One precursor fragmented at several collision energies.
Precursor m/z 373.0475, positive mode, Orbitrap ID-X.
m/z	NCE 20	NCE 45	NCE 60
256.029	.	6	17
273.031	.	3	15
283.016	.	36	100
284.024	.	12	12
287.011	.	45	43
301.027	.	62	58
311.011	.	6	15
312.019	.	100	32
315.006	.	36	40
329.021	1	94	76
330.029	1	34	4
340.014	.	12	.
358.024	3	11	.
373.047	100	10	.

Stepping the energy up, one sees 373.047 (C19H14ClO6+) lose its lead to 283.016 (C16H8ClO3+).
Question: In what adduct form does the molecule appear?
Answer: [M+H]+
Question: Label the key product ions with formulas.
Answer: 358.024 C18H11ClO6+, 340.014 C18H9ClO5+, 330.029 C17H11ClO5+, 329.021 C17H10ClO5+, 315.006 C16H8ClO5+, 312.019 C17H9ClO4+, 311.011 C17H8ClO4+, 301.027 C16H10ClO4+
Question: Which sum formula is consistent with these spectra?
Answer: C19H13ClO6
Question: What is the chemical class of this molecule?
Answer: Benzopyrans / 1-benzopyrans
Question: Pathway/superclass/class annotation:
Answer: Polyketides; Xanthones
Question: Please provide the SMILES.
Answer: c12c(OC)c(Cl)ccc1oc1cc3c(c(OC)c1c2=O)C1C=COC1O3
Question: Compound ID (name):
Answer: Austocystin A
